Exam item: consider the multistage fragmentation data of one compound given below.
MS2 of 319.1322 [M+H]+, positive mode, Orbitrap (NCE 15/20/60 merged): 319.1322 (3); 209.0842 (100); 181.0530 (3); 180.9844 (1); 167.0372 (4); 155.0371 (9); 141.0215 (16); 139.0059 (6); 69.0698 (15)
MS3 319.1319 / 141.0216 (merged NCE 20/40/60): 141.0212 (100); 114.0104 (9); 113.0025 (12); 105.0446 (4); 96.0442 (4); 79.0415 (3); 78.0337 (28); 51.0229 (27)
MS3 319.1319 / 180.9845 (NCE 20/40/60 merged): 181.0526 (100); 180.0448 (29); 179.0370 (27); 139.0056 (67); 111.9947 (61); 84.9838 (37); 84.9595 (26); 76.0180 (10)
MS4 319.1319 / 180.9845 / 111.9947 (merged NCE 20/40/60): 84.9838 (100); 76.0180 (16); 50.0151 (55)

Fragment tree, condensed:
C16H20ClN4O+, minus C10H14N2O gives C6H6ClN2+
{"formula": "C16H19ClN4O", "smiles": "O(CC1CCN(c2ccncc2Cl)CC1)c1ccc(C)nn1"}
